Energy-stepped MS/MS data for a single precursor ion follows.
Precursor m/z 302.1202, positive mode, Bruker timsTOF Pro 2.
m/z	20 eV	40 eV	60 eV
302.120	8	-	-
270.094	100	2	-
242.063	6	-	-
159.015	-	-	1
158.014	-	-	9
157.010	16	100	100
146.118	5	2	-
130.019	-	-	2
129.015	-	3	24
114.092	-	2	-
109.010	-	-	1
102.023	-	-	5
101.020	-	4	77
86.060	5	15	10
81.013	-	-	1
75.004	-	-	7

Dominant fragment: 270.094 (C13H14F2NO3+) at low energy, 157.010 (C7H3F2O2+) at high energy.
1. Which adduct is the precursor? [M+H]+
2. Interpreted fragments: 270.094 C13H14F2NO3+, 157.010 C7H3F2O2+, 129.015 C6H3F2O+, 101.020 C5H3F2+, 86.060 C4H8NO+
3. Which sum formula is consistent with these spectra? C14H17F2NO4
4. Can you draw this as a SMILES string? COCCC1COCCN1C(=O)c1ccc(O)c(F)c1F
